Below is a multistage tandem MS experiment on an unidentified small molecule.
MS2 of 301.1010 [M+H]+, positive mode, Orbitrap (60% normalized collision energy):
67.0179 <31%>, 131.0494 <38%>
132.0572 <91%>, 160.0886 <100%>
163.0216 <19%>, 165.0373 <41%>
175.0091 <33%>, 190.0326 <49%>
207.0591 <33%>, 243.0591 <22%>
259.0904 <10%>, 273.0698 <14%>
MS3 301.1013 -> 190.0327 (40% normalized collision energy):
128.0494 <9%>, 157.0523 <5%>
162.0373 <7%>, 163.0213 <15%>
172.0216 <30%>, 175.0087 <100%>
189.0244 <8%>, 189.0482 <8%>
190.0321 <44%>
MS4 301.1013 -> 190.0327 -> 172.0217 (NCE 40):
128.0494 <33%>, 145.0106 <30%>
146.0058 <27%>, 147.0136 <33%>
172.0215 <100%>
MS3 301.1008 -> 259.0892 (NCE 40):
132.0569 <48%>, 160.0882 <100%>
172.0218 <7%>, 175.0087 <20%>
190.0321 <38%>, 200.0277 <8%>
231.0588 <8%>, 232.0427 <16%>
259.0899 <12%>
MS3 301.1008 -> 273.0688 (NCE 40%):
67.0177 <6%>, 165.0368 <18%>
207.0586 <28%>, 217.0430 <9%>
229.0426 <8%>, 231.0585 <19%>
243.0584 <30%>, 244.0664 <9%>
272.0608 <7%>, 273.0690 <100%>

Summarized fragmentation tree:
C16H17N2O2S+ -(C2H2O)-> C14H15N2OS+
C16H17N2O2S+ -(C2H4)-> C14H13N2O2S+
formula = C16H16N2O2S
smiles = CCOc1ccc(-c2c(C)sc3nc(=O)cc(C)n23)cc1
